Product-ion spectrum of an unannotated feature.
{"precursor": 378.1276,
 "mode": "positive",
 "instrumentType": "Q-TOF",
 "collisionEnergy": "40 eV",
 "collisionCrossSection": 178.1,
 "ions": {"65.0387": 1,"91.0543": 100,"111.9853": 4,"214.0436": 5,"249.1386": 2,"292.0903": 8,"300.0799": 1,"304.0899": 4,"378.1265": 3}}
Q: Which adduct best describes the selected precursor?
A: [M+H]+
Q: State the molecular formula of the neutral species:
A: C21H19N3O2S
Q: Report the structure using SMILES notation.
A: c1scnc1C(=O)N1CC(C)C(=O)N(Cc2ccccc2)c2ccccc21
